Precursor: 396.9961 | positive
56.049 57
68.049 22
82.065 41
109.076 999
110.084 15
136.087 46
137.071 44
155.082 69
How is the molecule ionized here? [M+H]+. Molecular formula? C14H13BrN4O3S. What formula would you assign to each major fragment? 137.071 C7H9N2O+, 136.087 C7H10N3+, 109.076 C6H9N2+. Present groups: amide; nitrile; sulfonamide; benzene ring; pyrazole; aryl bromide. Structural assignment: Cc1c(CC(=O)NS(=O)(=O)c2cc(Br)cc(C#N)c2)cnn1C. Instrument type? Orbitrap ID-X. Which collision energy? NCE 60.
